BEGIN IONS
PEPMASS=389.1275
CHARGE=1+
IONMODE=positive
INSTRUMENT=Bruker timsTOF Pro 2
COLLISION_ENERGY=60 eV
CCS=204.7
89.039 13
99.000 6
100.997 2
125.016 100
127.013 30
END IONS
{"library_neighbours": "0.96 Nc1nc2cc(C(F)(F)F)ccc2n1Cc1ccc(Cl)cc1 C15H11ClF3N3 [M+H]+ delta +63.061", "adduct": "[M+H]+", "neutral_mass": "388.1190", "candidate_formulas": "C20H21ClN2O4 (+3.2 ppm), C11H22F5N2O5P (+4.1 ppm), C23H17FN2O3 (-5.4 ppm); 150 CHNOPSFCl formulas within 10 ppm", "formula": "C20H21ClN2O4", "fragments": "125.016 C7H6Cl+; 89.039 C7H5+", "smiles": "COC(=O)C1(C)CC(C(=O)Nc2ccc(=O)n(Cc3ccc(Cl)cc3)c2)C1"}
